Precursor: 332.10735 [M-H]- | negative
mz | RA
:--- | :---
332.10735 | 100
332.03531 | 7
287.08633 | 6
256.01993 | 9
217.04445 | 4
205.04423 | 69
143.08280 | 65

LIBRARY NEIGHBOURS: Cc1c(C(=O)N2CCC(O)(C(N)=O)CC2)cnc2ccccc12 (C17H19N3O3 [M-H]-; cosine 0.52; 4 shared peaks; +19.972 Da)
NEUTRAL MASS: 333.1147
FORMULA: C16H19N3O3S
PRECURSOR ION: C16H18N3O3S-
FRAGMENTS: 287.08633 C15H15N2O2S-, 217.04445 C11H9N2OS-, 205.04423 C10H9N2OS-, 143.08280 C6H11N2O2-
NEUTRAL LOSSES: CH3NO (formamide (or NH3 + CO)) to 287.08633
SMILES: NC(=O)C1(O)CCN(C(=O)CCc2nc3ccccc3s2)CC1
INSTRUMENT: Orbitrap ID-X
COLLISION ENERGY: NCE 20
